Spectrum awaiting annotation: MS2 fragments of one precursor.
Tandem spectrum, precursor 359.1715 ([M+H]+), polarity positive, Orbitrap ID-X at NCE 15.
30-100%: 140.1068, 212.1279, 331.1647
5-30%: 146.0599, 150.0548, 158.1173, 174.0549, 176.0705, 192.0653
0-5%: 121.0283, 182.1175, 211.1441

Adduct [M+H]+ -> M = 359.1715 - 1.0073 = 358.1642 Da
Mass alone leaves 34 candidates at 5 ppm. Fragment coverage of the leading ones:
C18H22N4O4 +0.3 ppm, 100%
C11H22N10O2S -1.6 ppm, 100%
C12H23N8O3P +3.2 ppm, 100%
Rather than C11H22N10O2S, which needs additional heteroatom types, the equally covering C18H22N4O4 is selected (+0.3 ppm, RDBE 10).
Product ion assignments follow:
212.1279 C11H18NO3+, loss of C7H5N3O
158.1173 C8H16NO2+, loss of C10H7N3O2
150.0548 C8H8NO2+, loss of C10H15N3O2
146.0599 C9H8NO+, loss of C9H15N3O3
140.1068 C8H14NO+, loss of C10H9N3O3
Here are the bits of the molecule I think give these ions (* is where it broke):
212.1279 *CCC(=O)N1CCCC(CCC(=O)O)C1
158.1173 *N1CCCC(CCC(=O)O)C1
We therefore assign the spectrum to O=C(O)CCC1CCCN(C(=O)CCn2nnc3ccccc3c2=O)C1, a compound of formula C18H22N4O4.
